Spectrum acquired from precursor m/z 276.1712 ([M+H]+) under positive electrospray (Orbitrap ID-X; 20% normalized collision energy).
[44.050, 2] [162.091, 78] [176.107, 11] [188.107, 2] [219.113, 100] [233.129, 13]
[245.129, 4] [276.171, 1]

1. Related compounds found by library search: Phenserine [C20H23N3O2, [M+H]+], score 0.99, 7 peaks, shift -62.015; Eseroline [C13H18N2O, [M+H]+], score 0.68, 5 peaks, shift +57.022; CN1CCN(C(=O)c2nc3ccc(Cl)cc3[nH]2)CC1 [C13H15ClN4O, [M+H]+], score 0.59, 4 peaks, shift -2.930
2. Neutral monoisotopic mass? 275.1634
3. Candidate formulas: C8H21N9S (-0.5 ppm), C15H21N3O2 (+2.0 ppm), C12H22FN3O3 (-2.2 ppm), C13H26NO3P (-4.0 ppm), C14H26ClNO2 (-4.7 ppm)
4. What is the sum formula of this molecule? C15H21N3O2
5. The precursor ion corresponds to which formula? C15H22N3O2+
6. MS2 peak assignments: 245.129 C14H17N2O2+, 233.129 C13H17N2O2+, 219.113 C12H15N2O2+, 176.107 C11H14NO+, 162.091 C10H12NO+
7. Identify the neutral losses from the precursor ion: CH5N (methylamine) to 245.129
8. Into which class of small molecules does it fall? Pyrroloindoles
9. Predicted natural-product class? Alkaloids / Tryptophan alkaloids / Pyrroloindole alkaloids
10. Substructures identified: tertiary amine, aniline nitrogen, carbamate, benzene ring, pyrrolidine
11. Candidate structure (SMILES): CNC(=O)Oc1ccc2c(c1)C1(C)CCN(C)C1N2C
12. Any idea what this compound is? physostigmine
13. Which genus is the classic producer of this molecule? Streptomyces
